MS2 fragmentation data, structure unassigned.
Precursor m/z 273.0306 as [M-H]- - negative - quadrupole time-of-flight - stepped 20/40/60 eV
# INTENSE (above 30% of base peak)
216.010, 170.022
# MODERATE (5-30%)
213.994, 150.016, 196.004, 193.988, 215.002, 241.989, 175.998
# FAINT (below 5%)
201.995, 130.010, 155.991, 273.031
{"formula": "C11H9F3N2OS", "smiles": "CNC(=O)CSc1ccc(C#N)c(C(F)(F)F)c1", "name": "2-{[4-cyano-3-(trifluoromethyl)phenyl]sulfanyl}-N-methylacetamide"}
